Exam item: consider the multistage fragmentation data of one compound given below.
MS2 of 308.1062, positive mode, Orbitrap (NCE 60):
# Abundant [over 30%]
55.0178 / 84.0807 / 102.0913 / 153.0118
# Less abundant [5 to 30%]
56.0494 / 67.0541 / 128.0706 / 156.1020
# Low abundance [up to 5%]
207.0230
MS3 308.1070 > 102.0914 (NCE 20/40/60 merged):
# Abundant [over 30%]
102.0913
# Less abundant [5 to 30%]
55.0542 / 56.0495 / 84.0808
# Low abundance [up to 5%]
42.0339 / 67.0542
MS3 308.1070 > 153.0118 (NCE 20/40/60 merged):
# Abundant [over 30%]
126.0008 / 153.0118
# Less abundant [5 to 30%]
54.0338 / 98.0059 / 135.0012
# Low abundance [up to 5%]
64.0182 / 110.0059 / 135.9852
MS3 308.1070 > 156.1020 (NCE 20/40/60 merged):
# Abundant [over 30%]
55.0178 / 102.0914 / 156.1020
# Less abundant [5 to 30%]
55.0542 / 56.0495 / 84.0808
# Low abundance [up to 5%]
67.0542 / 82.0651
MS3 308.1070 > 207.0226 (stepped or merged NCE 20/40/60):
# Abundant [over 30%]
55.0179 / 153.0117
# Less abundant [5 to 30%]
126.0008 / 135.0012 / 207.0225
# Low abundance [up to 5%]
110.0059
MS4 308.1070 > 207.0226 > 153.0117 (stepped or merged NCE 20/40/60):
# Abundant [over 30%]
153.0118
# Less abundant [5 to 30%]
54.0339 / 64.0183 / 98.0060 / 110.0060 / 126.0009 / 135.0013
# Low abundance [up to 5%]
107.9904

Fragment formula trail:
C14H18N3O3S+ -(C9H6N2O2S)-> C5H12NO+
C14H18N3O3S+ -(C8H13NO2)-> C6H5N2OS+
C14H18N3O3S+ -(C6H4N2OS)-> C8H14NO2+
C14H18N3O3S+ -(C5H11NO)-> C9H7N2O2S+ -(C3H2O)-> C6H5N2OS+
How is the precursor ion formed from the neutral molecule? [M+H]+. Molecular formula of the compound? C14H17N3O3S. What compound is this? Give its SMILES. c1(=O)c2ccsc2ncn1CCC(=O)N1CCC(CO)C1.
